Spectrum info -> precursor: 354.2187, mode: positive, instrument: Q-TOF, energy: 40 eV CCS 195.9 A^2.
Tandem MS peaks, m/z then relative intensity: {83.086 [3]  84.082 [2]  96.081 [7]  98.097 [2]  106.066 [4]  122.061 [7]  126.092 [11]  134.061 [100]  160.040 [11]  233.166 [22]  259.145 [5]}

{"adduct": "[M+H]+", "formula": "C21H27N3O2", "smiles": "Cc1cc(C)c(C(=O)Nc2ccc(C(=O)N3CCCC(C)C3)cc2C)[nH]1"}
